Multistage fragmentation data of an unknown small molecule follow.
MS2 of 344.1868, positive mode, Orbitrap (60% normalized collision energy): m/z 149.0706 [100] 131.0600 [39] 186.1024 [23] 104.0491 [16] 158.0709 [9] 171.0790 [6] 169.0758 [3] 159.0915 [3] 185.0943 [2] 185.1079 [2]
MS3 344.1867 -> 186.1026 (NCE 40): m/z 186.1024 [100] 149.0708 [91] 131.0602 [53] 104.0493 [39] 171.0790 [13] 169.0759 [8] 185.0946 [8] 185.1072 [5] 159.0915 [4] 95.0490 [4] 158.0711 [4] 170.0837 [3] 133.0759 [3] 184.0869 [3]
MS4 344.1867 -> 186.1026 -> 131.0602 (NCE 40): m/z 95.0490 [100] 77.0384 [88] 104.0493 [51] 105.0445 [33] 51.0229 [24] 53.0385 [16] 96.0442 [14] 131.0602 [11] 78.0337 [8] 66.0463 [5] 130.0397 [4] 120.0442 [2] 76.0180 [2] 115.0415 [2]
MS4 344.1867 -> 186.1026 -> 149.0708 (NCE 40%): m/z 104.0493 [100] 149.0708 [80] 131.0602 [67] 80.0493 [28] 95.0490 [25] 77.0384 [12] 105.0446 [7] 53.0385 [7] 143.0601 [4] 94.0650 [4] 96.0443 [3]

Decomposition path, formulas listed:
C21H22N5+ -(C10H10N2)-> C11H12N3+ -(C3H5N)-> C8H7N2+
Adduct	[M+H]+
Formula	C21H21N5
Name	2-[3-(2-cyclopropyl-1H-1,3-benzodiazol-1-yl)azetidin-1-yl]-4,6-dimethylpyridine-3-carbonitrile
Smiles	N#Cc1c(C)cc(C)nc1N1CC(n2c(C3CC3)nc3ccccc32)C1
